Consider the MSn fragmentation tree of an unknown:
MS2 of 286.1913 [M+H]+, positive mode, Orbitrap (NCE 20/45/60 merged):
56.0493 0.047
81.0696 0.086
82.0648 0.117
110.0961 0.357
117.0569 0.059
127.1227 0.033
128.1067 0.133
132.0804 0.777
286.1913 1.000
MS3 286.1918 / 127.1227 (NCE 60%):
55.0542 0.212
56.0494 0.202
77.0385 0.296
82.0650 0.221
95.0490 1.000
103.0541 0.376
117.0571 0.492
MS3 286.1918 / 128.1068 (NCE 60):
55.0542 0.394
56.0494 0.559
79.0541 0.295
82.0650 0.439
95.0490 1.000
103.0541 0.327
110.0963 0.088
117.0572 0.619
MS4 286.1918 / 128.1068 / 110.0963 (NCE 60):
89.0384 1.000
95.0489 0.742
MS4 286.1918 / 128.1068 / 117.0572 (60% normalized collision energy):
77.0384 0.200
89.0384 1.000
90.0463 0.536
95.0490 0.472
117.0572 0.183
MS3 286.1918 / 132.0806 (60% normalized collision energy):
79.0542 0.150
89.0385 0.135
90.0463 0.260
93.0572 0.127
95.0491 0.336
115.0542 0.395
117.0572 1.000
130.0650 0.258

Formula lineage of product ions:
C17H24N3O+, minus C10H9NO gives C7H15N2+
C17H24N3O+, minus C8H14N2O gives C9H10N+
Formula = C17H23N3O
Smiles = O=C(NC1CN2CCC1CC2)C1CCNc2ccccc21
